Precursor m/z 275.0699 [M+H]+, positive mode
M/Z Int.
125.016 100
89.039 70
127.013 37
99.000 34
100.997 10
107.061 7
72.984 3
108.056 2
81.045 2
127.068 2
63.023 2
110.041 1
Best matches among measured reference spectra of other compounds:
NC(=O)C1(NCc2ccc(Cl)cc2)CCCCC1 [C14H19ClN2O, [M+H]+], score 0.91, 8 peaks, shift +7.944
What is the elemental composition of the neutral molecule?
C13H11ClN4O
List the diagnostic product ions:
125.016 = chlorobenzyl
Structure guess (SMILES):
Cn1ncc2c(=O)n(Cc3cccc(Cl)c3)cnc21
MS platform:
Bruker timsTOF Pro 2
Collision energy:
60 eV
Collision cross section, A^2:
165.0
